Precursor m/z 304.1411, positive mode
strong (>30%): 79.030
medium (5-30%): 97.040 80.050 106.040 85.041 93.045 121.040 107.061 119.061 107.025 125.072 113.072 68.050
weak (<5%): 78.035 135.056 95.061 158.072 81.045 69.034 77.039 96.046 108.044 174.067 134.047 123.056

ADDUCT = [M+H]+
FORMULA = C14H17N5O3
FRAGMENTS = 106.040 C5H4N3+, 97.040 C4H5N2O+, 85.041 C3H5N2O+, 80.050 C5H6N+, 79.030 C4H3N2+
SMILES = CCn1cc(OC2COCC2NC(=O)c2cnccn2)cn1
NAME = N-[(3S,4S)-4-[(1-ethyl-1H-pyrazol-4-yl)oxy]oxolan-3-yl]pyrazine-2-carboxamide
INSTRUMENT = Bruker timsTOF Pro 2
COLLISION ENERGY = 60 eV
CCS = 170.5
